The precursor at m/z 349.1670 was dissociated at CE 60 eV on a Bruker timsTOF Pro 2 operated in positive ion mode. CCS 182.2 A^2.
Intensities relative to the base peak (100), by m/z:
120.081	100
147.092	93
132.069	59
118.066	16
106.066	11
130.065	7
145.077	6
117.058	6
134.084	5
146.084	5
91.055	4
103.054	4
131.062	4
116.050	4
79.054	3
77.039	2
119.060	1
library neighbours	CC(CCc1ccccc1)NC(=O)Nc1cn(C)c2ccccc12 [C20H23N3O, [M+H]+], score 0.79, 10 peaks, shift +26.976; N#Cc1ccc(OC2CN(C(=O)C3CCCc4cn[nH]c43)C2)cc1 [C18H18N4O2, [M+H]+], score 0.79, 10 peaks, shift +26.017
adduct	[M+H]+
candidate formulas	C20H20N4O2 (+3.2 ppm), C12H24N6O4S (+5.0 ppm), C13H25FN6S2 (+8.9 ppm); 59 CHNOPSFCl formulas within 10 ppm
formula	C20H20N4O2
smiles	O=C(C)N1CCc2cccc(NCc3nc(-c4cccc(C)c4)no3)c21
